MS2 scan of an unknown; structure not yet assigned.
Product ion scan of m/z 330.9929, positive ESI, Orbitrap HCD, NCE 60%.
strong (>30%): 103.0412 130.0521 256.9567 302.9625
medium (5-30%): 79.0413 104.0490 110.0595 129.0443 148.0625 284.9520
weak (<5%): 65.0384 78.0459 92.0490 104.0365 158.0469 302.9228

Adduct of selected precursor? [M+H]+
Mass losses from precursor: C2H4 (ethylene) to 302.9625; C3H6O2 (C3H6O2 (methyl acetate or propionic acid)) to 256.9567
Which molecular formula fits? C11H11IN2O2
Hydrogen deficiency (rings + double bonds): 7
What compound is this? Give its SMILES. CCOC(=O)c1nc2ccc(C)cn2c1I
